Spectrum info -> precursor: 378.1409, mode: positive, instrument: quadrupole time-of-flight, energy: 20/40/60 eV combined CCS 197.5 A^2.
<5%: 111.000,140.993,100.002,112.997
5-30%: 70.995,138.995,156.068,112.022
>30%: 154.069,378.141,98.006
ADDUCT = [M+H]+
FORMULA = C19H24ClN3OS
SMILES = CC(C)(C)c1nc(CN2CCN(C(=O)c3ccc(Cl)cc3)CC2)cs1
